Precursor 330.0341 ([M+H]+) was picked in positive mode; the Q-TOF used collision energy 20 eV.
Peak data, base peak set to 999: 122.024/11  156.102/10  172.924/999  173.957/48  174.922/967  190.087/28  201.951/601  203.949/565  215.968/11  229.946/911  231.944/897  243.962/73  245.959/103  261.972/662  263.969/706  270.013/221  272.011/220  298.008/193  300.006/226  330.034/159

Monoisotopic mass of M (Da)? 329.0263
What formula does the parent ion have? C13H17BrNO4+
Interpreted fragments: 298.008 C12H13BrNO3+, 270.013 C11H13BrNO2+, 261.972 C8H9BrNO4+, 243.962 C8H7BrNO3+, 229.946 C7H5BrNO3+, 201.951 C6H5BrNO2+, 173.957 C5H5BrNO+, 172.924 C5H2BrO2+
What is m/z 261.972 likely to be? C8H9BrNO4+
What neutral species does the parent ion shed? CH4O (methanol) to 298.008
Best-fit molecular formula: C13H16BrNO4
IHD? 6
Please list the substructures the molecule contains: ester, amide, methoxy, furan, aryl bromide
Putative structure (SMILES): COC(=O)CN(C(=O)c1coc(Br)c1)C1CCCC1
